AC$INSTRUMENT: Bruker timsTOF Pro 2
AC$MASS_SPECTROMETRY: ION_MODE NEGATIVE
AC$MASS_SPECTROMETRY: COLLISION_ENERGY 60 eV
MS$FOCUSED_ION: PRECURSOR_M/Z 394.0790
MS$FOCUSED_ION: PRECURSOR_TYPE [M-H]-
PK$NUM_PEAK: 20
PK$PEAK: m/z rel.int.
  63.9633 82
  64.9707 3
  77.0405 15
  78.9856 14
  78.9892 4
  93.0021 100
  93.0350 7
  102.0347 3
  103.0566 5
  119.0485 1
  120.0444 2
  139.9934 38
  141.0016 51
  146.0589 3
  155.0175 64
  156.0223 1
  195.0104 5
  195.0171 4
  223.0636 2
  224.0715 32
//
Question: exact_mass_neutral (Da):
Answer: 395.0861
Question: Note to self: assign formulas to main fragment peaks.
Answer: 155.0175 C7H7O2S-, 93.0021 C2H5O2S-, 63.9633 O2S-
Question: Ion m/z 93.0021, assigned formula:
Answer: C2H5O2S-
Question: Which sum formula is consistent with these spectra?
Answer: C18H21NO5S2
Question: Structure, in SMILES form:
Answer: CCS(=O)(=O)c1ccccc1C(=O)NC(C)c1ccc(S(C)(=O)=O)cc1
